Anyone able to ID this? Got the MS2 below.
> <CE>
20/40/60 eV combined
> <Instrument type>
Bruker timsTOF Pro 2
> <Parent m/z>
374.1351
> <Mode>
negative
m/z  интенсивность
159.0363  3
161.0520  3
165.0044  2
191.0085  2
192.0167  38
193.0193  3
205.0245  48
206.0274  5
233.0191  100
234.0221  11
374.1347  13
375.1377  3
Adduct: [M-H]-
Formula: C19H22FN3O2S
Smiles: O=C(CSc1ncc(-c2ccc(F)cc2)[nH]1)N1CCOC2CCCCC21
